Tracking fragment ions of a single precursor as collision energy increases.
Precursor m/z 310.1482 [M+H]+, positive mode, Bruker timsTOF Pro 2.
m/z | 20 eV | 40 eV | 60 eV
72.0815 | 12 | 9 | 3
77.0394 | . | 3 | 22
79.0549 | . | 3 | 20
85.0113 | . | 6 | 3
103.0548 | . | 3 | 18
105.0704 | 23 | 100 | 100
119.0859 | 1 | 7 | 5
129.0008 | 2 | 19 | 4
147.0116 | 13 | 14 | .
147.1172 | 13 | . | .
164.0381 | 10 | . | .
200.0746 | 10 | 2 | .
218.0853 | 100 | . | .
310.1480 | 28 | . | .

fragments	218.0853 C9H16NO3S+; 164.0381 C5H10NO3S+; 147.1172 C11H15+; 147.0116 C5H7O3S+; 129.0008 C5H5O2S+; 79.0549 C6H7+; 77.0394 C6H5+; 72.0815 C4H10N+
formula	C16H23NO3S
smiles	Cc1ccccc1C(C)(C)CNC(=O)C1CCS(=O)(=O)C1
